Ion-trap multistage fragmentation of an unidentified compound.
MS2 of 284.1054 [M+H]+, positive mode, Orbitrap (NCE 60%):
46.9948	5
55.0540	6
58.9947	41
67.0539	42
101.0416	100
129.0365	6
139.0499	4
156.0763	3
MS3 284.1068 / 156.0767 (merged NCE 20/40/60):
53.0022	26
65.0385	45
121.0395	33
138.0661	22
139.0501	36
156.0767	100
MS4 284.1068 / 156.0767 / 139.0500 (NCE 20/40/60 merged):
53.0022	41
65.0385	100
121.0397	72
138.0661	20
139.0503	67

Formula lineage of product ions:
C12H18N3O3S+, minus C6H8OS gives C6H10N3O2+, minus H3N gives C6H7N2O2+
Q: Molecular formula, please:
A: C12H17N3O3S
Q: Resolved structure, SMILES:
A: O=C(O)c1cc(CCNC(=O)C2CCSCC2)[nH]n1
